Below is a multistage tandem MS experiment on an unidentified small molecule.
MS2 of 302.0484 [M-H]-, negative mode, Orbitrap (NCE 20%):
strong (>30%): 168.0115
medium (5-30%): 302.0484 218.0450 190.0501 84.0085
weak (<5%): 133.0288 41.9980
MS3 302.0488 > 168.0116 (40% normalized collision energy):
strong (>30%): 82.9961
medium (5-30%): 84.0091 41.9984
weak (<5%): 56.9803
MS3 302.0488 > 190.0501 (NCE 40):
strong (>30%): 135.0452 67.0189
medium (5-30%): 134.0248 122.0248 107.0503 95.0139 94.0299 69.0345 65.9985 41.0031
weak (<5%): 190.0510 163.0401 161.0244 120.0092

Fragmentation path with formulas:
C15H12NO4S- -(C8H6O2)-> C7H6NO2S-
C15H12NO4S- -(C5H4OS)-> C10H8NO3-
Give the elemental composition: C15H13NO4S. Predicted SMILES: O=C(NCC(O)c1ccc(-c2ccco2)o1)c1cccs1.
